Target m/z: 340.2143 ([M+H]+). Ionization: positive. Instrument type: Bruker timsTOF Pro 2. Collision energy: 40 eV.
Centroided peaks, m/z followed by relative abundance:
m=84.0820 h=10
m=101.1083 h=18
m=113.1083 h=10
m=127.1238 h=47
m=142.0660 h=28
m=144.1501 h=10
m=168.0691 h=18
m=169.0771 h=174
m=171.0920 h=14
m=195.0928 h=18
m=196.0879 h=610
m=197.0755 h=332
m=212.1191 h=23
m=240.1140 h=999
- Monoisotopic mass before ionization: 339.2059
- Possible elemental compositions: C15H33NO5S (-2.7 ppm), C19H25N5O (+3.3 ppm), C16H31F2NO2S (+7.9 ppm); 20 CHNOPSFCl formulas within 10 ppm
- Which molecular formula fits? C19H25N5O
- What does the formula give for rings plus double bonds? 10
- Best-matching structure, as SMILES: CN1CCN(CCNC(=O)c2ccnc(-c3ccccc3)c2N)CC1
